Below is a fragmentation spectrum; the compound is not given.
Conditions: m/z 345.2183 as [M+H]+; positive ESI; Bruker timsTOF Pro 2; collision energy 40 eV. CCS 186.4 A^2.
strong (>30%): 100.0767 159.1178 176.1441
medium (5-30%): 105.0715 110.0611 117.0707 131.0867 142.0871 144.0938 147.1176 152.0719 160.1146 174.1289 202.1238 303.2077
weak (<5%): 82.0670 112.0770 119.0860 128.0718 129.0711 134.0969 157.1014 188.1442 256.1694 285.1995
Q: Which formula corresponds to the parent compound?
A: C20H28N2O3
Q: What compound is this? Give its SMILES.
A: CC(=O)N1CCCC(O)(C(=O)N2CCc3c(cccc3C(C)C)C2)C1
